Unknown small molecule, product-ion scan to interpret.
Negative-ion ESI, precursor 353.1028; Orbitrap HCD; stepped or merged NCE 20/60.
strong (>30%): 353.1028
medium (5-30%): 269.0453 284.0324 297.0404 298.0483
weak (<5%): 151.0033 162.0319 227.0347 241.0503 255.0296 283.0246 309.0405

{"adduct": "[M-H]-", "fragments": "297.0404 C16H9O6-, 284.0324 C15H8O6-, 269.0453 C15H9O5-", "neutral_losses": "C4H8 (butene) to 297.0404", "formula": "C20H18O6", "rdbe": "12", "smiles": "CC(C)=CCc1cc(-c2coc3cc(O)cc(O)c3c2=O)cc(O)c1O", "name": "Glycyrrhisoflavone", "reported_from": "Glycyrrhiza uralensis, Glycyrrhiza inflata"}
